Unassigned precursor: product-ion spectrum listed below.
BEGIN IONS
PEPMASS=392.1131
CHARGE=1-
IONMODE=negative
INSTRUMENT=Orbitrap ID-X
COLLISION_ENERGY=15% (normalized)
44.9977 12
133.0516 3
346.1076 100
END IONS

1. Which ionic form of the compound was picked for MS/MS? [M+HCOO]-
2. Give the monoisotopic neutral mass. 347.1149
3. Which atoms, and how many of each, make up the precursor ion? C17H19ClN5O4-
4. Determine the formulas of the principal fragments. 346.1076 C16H17ClN5O2-
5. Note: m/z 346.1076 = C16H17ClN5O2-
6. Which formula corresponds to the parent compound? C16H18ClN5O2
7. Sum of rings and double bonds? 10
8. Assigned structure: COc1cc(CNc2ccc3nc(C)nn3n2)cc(Cl)c1OCC
